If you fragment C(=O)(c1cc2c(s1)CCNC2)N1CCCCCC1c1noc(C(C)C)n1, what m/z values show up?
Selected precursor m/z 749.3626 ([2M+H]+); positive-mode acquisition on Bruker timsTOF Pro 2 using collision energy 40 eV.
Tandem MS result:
137.006 <0.025>, 166.033 <0.384>, 236.139 <0.070>, 263.122 <0.435>, 264.116 <0.022>, 375.185 <1.000>
